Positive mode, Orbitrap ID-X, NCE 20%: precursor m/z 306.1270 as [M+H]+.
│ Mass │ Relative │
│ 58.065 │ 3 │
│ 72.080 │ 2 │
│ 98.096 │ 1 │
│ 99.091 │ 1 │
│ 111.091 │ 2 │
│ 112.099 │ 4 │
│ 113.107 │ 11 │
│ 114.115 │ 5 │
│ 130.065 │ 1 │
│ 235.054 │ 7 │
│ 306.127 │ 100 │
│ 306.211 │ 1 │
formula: C15H19N3O2S
smiles: CCN1CCN(S(=O)(=O)c2cccc3cccnc23)CC1
